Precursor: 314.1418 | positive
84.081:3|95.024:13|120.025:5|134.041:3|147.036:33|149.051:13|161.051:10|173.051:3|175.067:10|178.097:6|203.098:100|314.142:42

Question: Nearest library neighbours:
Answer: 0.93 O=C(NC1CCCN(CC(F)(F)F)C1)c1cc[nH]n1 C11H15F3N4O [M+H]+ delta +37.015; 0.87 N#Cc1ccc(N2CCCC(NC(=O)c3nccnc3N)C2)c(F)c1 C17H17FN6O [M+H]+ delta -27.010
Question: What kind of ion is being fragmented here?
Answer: [M+H]+
Question: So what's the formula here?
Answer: C16H16FN5O
Question: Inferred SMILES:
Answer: N#Cc1ccc(N2CCCC(NC(=O)c3cc[nH]n3)C2)c(F)c1
Question: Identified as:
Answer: N-[1-(4-cyano-2-fluorophenyl)piperidin-3-yl]-1H-pyrazole-3-carboxamide
Question: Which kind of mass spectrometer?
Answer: Bruker timsTOF Pro 2
Question: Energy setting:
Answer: stepped 20/40/60 eV
Question: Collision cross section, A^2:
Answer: 174.1
